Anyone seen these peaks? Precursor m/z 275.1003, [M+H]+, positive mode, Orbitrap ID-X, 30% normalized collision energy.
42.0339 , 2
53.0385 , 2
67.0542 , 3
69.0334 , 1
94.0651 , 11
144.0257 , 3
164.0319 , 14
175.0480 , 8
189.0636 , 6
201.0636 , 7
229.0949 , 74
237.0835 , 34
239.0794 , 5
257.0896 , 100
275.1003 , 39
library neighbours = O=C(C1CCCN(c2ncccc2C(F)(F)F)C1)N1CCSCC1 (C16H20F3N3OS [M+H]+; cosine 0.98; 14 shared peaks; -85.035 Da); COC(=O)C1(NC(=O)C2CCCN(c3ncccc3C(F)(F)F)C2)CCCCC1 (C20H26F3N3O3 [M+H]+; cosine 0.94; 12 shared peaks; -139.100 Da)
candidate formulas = C12H13F3N2O2 (+0.4 ppm), C8H19ClN2O6 (-0.5 ppm), C7H19FN4O2S2 (-1.2 ppm), C9H14F4N2O3 (-3.8 ppm), C15H12F2N2O (+4.6 ppm); 15 CHNOPSFCl formulas within 5 ppm
formula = C12H13F3N2O2
fragments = 257.0896 C12H12F3N2O+; 237.0835 C12H11F2N2O+; 229.0949 C11H12F3N2+
smiles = O=C(O)C1CCCN(c2ncccc2C(F)(F)F)C1
name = 1-[3-(trifluoromethyl)pyridin-2-yl]piperidine-3-carboxylic acid
